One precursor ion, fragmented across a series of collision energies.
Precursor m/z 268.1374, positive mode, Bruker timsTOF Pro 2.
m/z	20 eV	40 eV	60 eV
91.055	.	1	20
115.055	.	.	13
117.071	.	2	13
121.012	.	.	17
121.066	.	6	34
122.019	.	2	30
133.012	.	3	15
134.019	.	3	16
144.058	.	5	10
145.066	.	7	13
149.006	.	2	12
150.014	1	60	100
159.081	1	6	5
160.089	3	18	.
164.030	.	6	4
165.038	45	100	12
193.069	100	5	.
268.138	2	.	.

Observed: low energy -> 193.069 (C11H13OS+) base peak; high energy -> 150.014 (C8H6OS+) base peak.
In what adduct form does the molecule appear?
[M+H]+
What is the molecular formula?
C14H21NO2S
Annotated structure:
COc1ccc2c(c1)C(NCC(C)O)CCCS2
